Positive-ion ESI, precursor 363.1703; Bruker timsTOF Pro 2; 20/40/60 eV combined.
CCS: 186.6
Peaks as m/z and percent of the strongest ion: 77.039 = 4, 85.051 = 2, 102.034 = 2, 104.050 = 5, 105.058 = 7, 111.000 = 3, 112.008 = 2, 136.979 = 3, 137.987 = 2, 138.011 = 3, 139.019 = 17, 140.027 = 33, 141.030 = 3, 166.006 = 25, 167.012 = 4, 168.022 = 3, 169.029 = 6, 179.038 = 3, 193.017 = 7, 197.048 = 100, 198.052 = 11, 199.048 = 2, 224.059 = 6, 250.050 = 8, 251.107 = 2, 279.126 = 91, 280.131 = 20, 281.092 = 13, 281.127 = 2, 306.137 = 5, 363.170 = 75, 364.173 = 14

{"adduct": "[M+H]+", "candidate_formulas": "C17H23ClN6O (+2.3 ppm), C12H23FN8O2S (-5.1 ppm), C17H28F2N2S2 (-8.8 ppm); 75 CHNOPSFCl formulas within 10 ppm", "formula": "C17H23ClN6O", "smiles": "n1nnn(C)c1CNc1ccc(C(=O)N(C)C2CCCCC2)c(Cl)c1"}
